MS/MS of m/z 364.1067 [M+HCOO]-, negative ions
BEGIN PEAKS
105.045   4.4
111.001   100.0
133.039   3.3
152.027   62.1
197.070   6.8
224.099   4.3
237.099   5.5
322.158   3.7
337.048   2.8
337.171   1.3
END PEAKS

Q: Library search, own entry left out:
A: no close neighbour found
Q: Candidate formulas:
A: C16H18ClN3O2 (-0.8 ppm), C13H19ClFN3O3 (-4.4 ppm), C11H20F3NO4S (+6.2 ppm), C17H21NOS2 (+6.4 ppm); 53 CHNOPSFCl formulas within 10 ppm
Q: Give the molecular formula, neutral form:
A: C16H18ClN3O2
Q: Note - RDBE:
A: 9
Q: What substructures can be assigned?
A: methoxy, urea, benzene ring, pyridine, aryl chloride
Q: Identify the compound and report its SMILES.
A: COCC(NC(=O)NCc1ccccn1)c1ccc(Cl)cc1
Q: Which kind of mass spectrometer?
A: Bruker timsTOF Pro 2
Q: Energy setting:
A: 40 eV
Q: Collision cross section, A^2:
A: 188.5
